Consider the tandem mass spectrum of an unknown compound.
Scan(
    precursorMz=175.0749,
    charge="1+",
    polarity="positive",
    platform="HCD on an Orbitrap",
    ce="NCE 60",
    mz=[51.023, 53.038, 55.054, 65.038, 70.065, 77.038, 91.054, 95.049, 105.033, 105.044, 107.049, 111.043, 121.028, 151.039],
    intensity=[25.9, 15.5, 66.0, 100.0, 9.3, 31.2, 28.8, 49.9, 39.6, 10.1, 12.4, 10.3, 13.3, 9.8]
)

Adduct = [M+H-H2O]+
Formula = C11H12O3
Name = 2-cyclobutoxybenzoic acid
Smiles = O=C(O)c1ccccc1OC1CCC1
